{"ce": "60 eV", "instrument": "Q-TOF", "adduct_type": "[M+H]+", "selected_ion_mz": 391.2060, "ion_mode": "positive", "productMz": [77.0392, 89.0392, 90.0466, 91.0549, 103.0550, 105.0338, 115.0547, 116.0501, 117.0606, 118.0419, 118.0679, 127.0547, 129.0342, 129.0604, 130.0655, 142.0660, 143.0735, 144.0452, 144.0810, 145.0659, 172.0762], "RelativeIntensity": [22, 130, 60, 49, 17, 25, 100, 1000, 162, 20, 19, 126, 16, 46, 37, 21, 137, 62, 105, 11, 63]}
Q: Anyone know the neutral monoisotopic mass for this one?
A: 390.1977
Q: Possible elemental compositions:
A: C16H25F3N6O2 (-1.0 ppm), C19H24F2N6O (+1.9 ppm), C21H30N2O3S (+2.6 ppm), C15H31N6O2PS (+5.2 ppm), C18H31ClF4O2 (+9.9 ppm); 80 CHNOPSFCl formulas within 10 ppm
Q: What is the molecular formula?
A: C21H30N2O3S
Q: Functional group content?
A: amide; sulfonamide; benzene ring
Q: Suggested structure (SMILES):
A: O=C(NC1CC1)c1ccc(CN(C2CC2)S(=O)(=O)CC2CCCCC2)cc1
